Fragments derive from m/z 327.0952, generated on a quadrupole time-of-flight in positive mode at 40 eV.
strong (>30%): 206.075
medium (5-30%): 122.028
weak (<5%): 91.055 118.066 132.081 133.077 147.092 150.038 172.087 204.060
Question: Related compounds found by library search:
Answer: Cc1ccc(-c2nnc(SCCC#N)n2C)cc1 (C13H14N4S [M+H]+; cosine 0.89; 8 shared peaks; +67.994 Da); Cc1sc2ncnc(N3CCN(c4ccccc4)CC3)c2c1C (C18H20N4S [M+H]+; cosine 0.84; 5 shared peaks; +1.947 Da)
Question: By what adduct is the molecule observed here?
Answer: [M+H]+
Question: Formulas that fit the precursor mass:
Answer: C13H18N4O2S2 (+2.5 ppm), C15H16F2N2O2S (-6.5 ppm), C14H19N2O3PS (+7.7 ppm); 82 CHNOPSFCl formulas within 10 ppm
Question: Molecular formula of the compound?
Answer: C13H18N4O2S2
Question: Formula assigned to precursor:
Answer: C13H19N4O2S2+
Question: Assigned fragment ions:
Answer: 206.075 C10H12N3S+, 122.028 C3H8NO2S+
Question: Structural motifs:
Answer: sulfonamide; thioether; benzene ring
Question: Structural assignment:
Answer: Cc1ccc(-c2nnc(SCCNS(C)(=O)=O)n2C)cc1
